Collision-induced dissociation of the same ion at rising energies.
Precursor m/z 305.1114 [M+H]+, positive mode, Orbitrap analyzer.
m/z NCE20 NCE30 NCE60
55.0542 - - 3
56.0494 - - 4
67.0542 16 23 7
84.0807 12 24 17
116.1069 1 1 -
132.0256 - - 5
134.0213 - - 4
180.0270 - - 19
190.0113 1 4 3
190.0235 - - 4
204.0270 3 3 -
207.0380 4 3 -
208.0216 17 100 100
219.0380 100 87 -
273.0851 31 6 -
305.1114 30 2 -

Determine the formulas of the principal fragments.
273.0851 C12H12F3N2O2+, 219.0380 C8H6F3N2O2+, 84.0807 C5H10N+, 67.0542 C5H7+
Give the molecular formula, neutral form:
C13H15F3N2O3
2D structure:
COC1CCN(C(=O)c2cc(C(F)(F)F)c[nH]c2=O)CC1
